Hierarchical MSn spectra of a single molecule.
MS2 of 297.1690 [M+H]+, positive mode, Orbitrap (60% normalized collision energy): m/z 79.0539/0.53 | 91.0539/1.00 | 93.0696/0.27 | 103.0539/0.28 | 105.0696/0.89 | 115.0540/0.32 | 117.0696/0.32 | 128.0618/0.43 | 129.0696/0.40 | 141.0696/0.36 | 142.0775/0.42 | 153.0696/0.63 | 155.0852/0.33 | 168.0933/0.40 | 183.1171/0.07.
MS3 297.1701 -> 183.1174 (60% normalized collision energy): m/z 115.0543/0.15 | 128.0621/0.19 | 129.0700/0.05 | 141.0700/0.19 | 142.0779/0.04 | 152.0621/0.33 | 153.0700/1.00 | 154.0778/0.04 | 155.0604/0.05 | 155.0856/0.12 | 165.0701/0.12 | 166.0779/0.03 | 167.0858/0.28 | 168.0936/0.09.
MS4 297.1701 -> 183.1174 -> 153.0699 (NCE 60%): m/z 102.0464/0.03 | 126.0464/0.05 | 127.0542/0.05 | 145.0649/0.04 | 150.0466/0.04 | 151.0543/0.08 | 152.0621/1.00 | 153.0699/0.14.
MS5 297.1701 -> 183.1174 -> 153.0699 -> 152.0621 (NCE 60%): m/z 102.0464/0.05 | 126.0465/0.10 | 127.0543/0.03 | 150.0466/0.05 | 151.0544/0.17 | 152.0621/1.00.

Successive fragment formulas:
C16H25O5+ -(C2H10O5)-> C14H15+ -(C2H6)-> C12H9+ -(H)-> C12H8+
formula: C16H24O5
np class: Terpenoids / Sesquiterpenoids
smiles: C=CC1(C)CC(O)C(C(=C)C(=O)OC)C(O)C1C(=C)CO
name: METHYL 2-[4-ETHENYL-2,6-DIHYDROXY-3-(3-HYDROXYPROP-1-EN-2-YL)-4-METHYLCYCLOHEXYL]PROP-2-ENOATE
